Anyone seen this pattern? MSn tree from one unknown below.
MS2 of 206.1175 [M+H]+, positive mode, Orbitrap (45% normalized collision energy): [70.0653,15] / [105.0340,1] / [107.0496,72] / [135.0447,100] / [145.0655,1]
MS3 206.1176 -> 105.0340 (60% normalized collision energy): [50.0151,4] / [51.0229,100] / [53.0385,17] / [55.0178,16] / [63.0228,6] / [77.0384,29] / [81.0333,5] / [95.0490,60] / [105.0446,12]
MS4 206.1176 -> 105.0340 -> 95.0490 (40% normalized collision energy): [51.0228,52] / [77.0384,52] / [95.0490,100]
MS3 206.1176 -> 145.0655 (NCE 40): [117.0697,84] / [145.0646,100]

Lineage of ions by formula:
C12H16NO2+ -(C5H11NO)-> C7H5O+
C12H16NO2+ -(C2H7NO)-> C10H9O+
Q: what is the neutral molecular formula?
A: C12H15NO2
Q: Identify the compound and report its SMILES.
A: c1cc(C(=O)O)ccc1CN1CCCC1
